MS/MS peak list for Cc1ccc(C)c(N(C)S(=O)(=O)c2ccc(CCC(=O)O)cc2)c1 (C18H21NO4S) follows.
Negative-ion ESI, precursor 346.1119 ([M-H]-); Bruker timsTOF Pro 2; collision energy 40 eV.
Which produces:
{"mass": [76.032, 103.056, 104.064, 119.050, 134.097, 139.994, 148.053, 167.017, 169.032], "ab": [3, 6, 7, 7, 33, 25, 9, 100, 9]}
Collision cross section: 178.1
